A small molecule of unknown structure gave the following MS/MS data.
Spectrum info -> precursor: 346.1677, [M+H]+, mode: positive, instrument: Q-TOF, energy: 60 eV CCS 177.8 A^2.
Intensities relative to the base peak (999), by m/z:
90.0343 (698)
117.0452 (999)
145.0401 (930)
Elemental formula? C20H19N5O
Compound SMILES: N#Cc1ccccc1N1CCCN(C(=O)c2cccc3cn[nH]c23)CC1
